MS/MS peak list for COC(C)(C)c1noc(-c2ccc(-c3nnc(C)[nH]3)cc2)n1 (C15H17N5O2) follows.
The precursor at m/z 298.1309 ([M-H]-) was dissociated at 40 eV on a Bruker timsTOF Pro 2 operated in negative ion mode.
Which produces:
81.047 = 10
128.038 = 9
130.067 = 54
140.038 = 29
156.034 = 27
157.065 = 18
158.072 = 27
170.037 = 100
171.057 = 61
182.060 = 22
183.044 = 84
183.067 = 42
198.068 = 43
199.064 = 29
226.074 = 37
